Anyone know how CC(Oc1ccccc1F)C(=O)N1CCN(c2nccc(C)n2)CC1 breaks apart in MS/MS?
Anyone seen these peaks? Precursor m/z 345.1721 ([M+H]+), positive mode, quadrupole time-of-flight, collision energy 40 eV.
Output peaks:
91.0549 16
110.0718 43
122.0722 62
134.0721 100
136.0878 100
139.0562 88
162.1034 35
177.1144 18
